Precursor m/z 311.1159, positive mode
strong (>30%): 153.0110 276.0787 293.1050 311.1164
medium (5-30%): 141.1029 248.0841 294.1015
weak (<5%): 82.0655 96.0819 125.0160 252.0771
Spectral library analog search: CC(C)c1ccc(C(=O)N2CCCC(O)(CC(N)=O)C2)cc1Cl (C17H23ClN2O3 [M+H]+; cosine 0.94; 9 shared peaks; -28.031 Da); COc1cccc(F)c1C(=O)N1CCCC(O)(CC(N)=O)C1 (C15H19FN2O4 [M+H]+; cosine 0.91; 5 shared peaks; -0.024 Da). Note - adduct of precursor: [M+H]+. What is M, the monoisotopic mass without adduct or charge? 310.1084. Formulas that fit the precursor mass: C15H19ClN2O3 (+0.7 ppm), C10H16F2N4O5 (-0.8 ppm), C14H11FN8 (-1.4 ppm), C16H14F4N2 (-2.2 ppm), C16H22O2S2 (+8.1 ppm); 44 CHNOPSFCl formulas within 10 ppm. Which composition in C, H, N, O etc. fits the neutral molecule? C15H19ClN2O3. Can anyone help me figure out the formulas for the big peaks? 293.1050 C15H18ClN2O2+; 276.0787 C15H15ClNO2+; 248.0841 C14H15ClNO+; 153.0110 C8H6ClO+; 141.1029 C7H13N2O+. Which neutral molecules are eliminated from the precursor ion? H2O (water) to 293.1050. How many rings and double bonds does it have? 7. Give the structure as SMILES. Cc1c(Cl)cccc1C(=O)N1CCCC(O)(CC(N)=O)C1. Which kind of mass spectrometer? Bruker timsTOF Pro 2. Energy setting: 20 eV. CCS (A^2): 167.7.
